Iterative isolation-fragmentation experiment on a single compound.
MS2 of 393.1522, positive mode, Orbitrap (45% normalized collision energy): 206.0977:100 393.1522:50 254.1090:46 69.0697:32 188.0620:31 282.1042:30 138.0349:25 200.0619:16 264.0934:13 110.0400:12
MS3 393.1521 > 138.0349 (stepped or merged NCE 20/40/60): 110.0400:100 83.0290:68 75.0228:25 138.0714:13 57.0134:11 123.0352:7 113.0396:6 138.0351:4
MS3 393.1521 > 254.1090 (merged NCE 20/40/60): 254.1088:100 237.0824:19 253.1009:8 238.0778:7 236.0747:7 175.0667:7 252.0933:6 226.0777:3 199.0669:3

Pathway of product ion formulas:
C22H19F2N4O+ -(C15H14FN3)-> C7H5FNO+
C22H19F2N4O+ -(C7H6FNO)-> C15H13FN3+
{"adduct": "[M+H]+", "formula": "C22H18F2N4O", "smiles": "N#Cc1cnc2ccc(F)cc2c1N1CCC(C(=O)Nc2ccc(F)cc2)CC1", "name": "1-(3-cyano-6-fluoroquinolin-4-yl)-N-(4-fluorophenyl)piperidine-4-carboxamide"}
